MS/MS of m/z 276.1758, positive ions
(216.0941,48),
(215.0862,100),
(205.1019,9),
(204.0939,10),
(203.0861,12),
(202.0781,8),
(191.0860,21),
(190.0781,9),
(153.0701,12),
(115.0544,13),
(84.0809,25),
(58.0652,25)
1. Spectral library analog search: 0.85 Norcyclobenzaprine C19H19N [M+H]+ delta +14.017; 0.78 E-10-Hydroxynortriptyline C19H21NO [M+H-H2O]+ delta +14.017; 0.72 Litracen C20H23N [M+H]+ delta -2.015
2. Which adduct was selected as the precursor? [M+H]+
3. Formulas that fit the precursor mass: C17H22FNO (-0.1 ppm), C7H20F3N7O (+1.4 ppm), C20H21N (+4.1 ppm), C12H22F5N (+4.7 ppm); 5 CHNOPSFCl formulas within 5 ppm
4. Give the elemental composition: C20H21N
5. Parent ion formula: C20H22N+
6. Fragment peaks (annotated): 216.0941 C17H12+; 215.0862 C17H11+; 203.0861 C16H11+; 191.0860 C15H11+; 153.0701 C12H9+; 115.0544 C9H7+; 84.0809 C5H10N+; 58.0652 C3H8N+
7. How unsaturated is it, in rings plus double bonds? 11
8. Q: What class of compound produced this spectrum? Dibenzocycloheptenes
9. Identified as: cyclobenzaprine
10. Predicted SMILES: CN(C)CCC=C1c2ccccc2C=Cc2ccccc21
11. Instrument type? Orbitrap ID-X
12. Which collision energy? NCE 60%
